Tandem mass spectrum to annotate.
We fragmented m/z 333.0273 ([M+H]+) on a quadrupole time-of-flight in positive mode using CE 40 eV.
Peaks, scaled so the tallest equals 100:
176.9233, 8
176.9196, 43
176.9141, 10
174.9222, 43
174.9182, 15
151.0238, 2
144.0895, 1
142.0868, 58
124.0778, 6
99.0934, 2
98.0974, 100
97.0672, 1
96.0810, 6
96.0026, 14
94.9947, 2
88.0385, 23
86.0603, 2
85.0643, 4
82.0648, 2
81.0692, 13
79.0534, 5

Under [M+H]+, neutral M equals 333.0273 - 1.0073 = 332.0200 Da.
Allowing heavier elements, C12H17BrN2O2S fits at +1.8 ppm (RDBE 5).
Observed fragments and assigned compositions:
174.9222 C5H4BrS+, loss of C7H14N2O2
142.0868 C7H12NO2+, loss of C5H6BrNS
98.0974 C6H12N+, loss of C6H6BrNO2S
96.0810 C6H10N+, loss of C6H8BrNO2S
96.0026 C5H4S+, loss of C7H14BrN2O2
81.0692 C6H9+, loss of C6H9BrN2O2S
79.0534 C6H7+, loss of C6H11BrN2O2S
Likely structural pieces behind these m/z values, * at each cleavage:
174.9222 *Cc1ccc(Br)s1
142.0868 *C(=O)N1CCCC(O)CC1
98.0974 *C1CCCN(*)CC1
96.0810 *C1CCCN(*)CC1
Pretty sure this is O=C(NCc1ccc(Br)s1)N1CCCC(O)CC1 - formula checks out as C12H17BrN2O2S.
